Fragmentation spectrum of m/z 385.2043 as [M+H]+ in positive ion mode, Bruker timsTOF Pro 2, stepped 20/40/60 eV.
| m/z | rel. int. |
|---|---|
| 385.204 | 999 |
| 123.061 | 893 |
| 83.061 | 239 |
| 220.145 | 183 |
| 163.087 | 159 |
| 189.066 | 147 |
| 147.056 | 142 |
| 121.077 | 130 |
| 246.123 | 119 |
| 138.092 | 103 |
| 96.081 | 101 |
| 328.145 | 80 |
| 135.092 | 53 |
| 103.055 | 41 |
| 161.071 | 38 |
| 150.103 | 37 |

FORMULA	C21H25FN4O2
SMILES	Cc1cc(CNC(=O)C2CCC(=O)N(C3CC3)C2c2ccnn2C)ccc1F
